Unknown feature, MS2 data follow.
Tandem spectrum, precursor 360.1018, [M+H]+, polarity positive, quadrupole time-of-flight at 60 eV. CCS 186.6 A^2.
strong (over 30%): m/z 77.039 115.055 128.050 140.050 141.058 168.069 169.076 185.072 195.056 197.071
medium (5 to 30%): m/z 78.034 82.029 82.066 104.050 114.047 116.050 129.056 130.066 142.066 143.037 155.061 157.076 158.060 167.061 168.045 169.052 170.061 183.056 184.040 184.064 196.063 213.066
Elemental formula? C17H17N3O4S. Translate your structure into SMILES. O=S(=O)(c1cnc2onc(-c3ccccc3)c2c1)N1CCC(O)CC1.
